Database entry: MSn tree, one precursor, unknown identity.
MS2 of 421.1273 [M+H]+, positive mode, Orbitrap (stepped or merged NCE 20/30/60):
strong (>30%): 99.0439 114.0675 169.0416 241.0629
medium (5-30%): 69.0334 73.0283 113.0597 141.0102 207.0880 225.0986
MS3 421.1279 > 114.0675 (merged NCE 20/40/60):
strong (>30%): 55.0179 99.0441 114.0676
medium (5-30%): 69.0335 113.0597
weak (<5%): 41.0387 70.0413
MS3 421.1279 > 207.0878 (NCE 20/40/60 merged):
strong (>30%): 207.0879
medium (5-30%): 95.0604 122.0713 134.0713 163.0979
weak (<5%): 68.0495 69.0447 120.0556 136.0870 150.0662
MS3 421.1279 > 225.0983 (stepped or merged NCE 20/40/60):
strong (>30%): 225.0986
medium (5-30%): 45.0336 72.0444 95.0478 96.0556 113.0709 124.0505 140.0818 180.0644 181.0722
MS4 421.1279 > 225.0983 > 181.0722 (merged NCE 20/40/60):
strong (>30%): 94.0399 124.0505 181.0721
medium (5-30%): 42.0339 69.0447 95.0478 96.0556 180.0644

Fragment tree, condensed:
C19H22ClN4O5+ -(C13H12ClN4O3)-> C6H10O2+
C19H22ClN4O5+ -(C10H11ClO3)-> C9H11N4O2+
C19H22ClN4O5+ -(C10H9ClO2)-> C9H13N4O3+ -(C2H4O)-> C7H9N4O2+
State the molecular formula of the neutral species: C19H21ClN4O5
Which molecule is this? Etofylline clofibrate
Translate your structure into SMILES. Cn1c(=O)c2c(ncn2CCOC(=O)C(C)(C)Oc2ccc(Cl)cc2)n(C)c1=O
